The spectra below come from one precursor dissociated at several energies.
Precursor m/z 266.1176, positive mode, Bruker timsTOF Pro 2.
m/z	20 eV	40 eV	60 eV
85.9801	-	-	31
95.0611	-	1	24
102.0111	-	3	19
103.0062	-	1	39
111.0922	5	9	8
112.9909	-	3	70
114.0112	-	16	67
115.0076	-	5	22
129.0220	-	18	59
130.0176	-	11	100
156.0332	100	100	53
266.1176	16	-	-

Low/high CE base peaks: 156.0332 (C6H7ClN3+) / 130.0176 (C4H5ClN3+).
{"adduct": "[M+H]+", "formula": "C12H16ClN5", "smiles": "CC(C)c1nccn1CCNc1ncc(Cl)cn1", "name": "5-chloro-N-{2-[2-(propan-2-yl)-1H-imidazol-1-yl]ethyl}pyrimidin-2-amine"}
